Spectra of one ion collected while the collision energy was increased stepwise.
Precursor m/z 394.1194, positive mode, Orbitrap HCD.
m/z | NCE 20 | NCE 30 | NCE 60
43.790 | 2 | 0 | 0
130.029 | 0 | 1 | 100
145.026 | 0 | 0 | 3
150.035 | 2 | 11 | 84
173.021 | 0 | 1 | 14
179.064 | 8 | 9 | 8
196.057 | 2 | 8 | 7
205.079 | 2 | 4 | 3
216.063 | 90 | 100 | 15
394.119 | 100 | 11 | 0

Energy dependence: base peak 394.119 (C19H19F3N3OS+) at low CE -> 130.029 (C8H4NO+) at high CE.
Adduct	[M+H]+
Fragments	216.063 C10H9F3NO+, 173.021 C8H4F3O+, 150.035 C8H5FNO+, 130.029 C8H4NO+
Formula	C19H18F3N3OS
Smiles	Cc1nn(CCNC(=O)c2ccccc2C(F)(F)F)c(C)c1-c1cccs1
